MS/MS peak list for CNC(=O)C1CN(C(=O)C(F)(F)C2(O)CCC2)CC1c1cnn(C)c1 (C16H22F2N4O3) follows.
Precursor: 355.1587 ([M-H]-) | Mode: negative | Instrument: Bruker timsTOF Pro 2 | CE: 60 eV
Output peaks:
strong (>30%): 94.0663
medium (5-30%): 79.0433 93.0135 93.0165 94.0213 105.0466 117.0478 121.0761
Ion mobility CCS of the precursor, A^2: 180.7
